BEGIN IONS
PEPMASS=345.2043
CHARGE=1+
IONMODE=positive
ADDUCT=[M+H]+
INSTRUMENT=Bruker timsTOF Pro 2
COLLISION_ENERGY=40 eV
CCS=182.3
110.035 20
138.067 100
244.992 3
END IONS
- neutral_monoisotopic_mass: 344.1961
- Which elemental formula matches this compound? C17H24N6O2
- Determine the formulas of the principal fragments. 138.067 C6H8N3O+; 110.035 C4H4N3O+
- Detected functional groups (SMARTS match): amide, pyrrolidine
- Tentative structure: CCc1nnc(C23CCCC2CN(C(=O)c2nn(CC)nc2C)C3)o1
